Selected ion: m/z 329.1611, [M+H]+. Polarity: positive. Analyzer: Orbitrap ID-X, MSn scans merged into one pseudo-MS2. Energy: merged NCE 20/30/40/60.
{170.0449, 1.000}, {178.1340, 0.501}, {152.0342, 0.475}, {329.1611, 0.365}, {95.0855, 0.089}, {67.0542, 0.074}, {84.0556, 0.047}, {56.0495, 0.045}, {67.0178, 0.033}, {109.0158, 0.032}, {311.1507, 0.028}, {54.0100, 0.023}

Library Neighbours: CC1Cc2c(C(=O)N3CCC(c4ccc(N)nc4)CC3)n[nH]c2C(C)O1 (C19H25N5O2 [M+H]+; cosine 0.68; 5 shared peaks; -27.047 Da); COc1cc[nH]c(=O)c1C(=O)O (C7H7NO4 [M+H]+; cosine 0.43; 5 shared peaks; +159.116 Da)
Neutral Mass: 328.1535
Formula: C17H20N4O3
Rdbe: 10
Groups: amide; methoxy; pyridine; pyrazole
Smiles: COc1cc[nH]c(=O)c1C(=O)Nc1cc(C2CC3CCC2C3)[nH]n1
